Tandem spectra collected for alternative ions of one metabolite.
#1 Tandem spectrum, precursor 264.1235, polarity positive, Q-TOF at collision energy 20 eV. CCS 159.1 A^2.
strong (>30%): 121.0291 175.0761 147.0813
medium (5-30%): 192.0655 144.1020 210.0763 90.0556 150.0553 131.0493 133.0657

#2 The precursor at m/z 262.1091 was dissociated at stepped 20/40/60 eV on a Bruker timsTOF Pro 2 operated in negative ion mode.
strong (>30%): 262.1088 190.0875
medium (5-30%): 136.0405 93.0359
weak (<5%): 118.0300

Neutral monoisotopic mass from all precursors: 263.1162 from 264.1235 as [M+H]+; 263.1164 from 262.1091 as [M-H]-.
Question: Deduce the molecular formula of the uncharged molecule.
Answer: C14H17NO4
Question: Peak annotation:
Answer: from the [M-H]- precursor, 190.0875 C11H12NO2-; 136.0405 C7H6NO2-; 93.0359 C6H5O-
Question: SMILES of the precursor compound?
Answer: O=C(O)CCNC(=O)c1ccccc1OCC1CC1
Question: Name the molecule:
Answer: 3-{[2-(cyclopropylmethoxy)phenyl]formamido}propanoic acid
